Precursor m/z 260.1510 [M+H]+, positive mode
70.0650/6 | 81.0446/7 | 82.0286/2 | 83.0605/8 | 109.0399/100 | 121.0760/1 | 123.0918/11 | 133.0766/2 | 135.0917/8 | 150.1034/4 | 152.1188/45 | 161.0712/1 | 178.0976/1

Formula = C13H17N5O
Precursor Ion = C13H18N5O+
Fragments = 152.1188 C8H14N3+; 123.0918 C7H11N2+; 109.0399 C5H5N2O+
Smiles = Cc1[nH]ncc1C(=O)N1CCCC(c2ccn[nH]2)C1
Instrument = Bruker timsTOF Pro 2
Collision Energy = 40 eV
Ccs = 156.8
